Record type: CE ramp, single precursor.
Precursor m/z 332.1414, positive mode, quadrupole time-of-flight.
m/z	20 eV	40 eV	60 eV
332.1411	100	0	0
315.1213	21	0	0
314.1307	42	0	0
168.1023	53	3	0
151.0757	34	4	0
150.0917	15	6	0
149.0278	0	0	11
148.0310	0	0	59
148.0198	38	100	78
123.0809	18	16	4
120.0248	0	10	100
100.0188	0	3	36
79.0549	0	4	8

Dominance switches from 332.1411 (C17H19FN3O3+) to 120.0248 (C7H3FN+) across the collision energy range.
{"adduct": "[M+H]+", "formula": "C17H18FN3O3", "smiles": "N#Cc1cc(C(=O)NC2CCC(=O)NC2C2CCCO2)ccc1F"}
